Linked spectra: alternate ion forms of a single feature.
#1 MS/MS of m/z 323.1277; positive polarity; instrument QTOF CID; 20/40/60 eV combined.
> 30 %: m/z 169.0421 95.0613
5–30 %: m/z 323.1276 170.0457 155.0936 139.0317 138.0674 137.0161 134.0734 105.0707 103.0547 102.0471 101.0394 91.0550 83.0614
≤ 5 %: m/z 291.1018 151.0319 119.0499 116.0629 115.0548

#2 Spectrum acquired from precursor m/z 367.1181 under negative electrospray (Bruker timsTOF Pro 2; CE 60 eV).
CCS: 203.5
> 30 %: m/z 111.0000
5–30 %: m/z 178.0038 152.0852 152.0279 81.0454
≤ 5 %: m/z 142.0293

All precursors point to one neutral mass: 322.1204 from 323.1277 as [M+H]+, 322.1199 from 367.1181 as [M+HCOO]-.
1. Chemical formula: C15H19ClN4O2
2. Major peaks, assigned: from the [M+HCOO]- precursor, 152.0279 C8H7ClN-; 142.0293 C9H4NO-; 111.0000 C6H4Cl-; 81.0454 C4H5N2-
3. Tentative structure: COCC(NC(=O)NCc1ccnn1C)c1ccc(Cl)cc1
4. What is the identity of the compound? 1-[1-(4-chlorophenyl)-2-methoxyethyl]-3-[(1-methyl-1H-pyrazol-5-yl)methyl]urea
